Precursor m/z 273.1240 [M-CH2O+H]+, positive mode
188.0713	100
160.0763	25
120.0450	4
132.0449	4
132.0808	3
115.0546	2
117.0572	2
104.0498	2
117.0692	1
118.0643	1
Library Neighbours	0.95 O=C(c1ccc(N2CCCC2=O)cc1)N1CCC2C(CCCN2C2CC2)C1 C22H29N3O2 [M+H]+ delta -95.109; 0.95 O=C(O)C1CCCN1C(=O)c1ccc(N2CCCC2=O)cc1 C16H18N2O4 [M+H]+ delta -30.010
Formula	C16H18N2O4
Smiles	COc1cc(C(=O)NCC2CCOC2c2ccccc2)on1
Instrument	Bruker timsTOF Pro 2
Collision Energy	40 eV
Ccs	164.7
